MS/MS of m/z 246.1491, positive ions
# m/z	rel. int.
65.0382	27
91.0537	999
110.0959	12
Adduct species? [M+H]+
Monoisotopic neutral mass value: 245.1416
Possible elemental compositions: C15H19NO2 (+1.0 ppm), C12H20FNO3 (-3.7 ppm), C10H20ClN5 (+4.5 ppm); 4 CHNOPSFCl formulas within 5 ppm
From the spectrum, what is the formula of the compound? C15H19NO2
For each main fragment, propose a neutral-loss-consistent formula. 91.0537 C7H7+
Mass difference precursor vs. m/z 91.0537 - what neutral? C8H13NO2
Suggested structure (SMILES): O=C(OCc1ccccc1)C1CC2CCCC2N1
MS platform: Orbitrap ID-X
Energy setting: NCE 60%
